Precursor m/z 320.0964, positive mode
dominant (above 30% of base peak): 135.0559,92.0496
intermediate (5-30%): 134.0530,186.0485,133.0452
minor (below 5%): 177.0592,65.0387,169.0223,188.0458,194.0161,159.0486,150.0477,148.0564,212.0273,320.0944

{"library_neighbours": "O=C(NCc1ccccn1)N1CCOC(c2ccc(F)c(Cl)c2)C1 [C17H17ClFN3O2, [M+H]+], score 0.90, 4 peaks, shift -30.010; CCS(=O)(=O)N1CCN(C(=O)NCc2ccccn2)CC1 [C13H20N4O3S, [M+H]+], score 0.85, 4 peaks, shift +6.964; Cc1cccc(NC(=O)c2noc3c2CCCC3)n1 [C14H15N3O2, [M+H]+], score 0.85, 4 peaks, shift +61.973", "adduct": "[M+H]+", "formula": "C16H15ClFN3O", "smiles": "O=C(NCc1ccccn1)N1CCc2c(Cl)cc(F)cc2C1", "instrument": "Bruker timsTOF Pro 2", "collision_energy": "20/40/60 eV combined", "ccs": "174.4"}
